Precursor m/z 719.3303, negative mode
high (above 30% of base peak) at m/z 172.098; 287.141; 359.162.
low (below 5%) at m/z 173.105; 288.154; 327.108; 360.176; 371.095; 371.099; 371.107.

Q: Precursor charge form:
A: [2M-H]-
Q: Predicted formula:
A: C19H24N2O5
Q: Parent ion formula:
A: C38H47N4O10-
Q: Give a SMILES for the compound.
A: CN1C(=O)CC(C(=O)N(CCC(=O)O)C2CCOCC2)c2ccccc21
Q: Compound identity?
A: 3-[1-(1-methyl-2-oxo-1,2,3,4-tetrahydroquinolin-4-yl)-N-(oxan-4-yl)formamido]propanoic acid
Q: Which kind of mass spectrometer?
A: Bruker timsTOF Pro 2
Q: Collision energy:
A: 40 eV
Q: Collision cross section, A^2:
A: 263.2
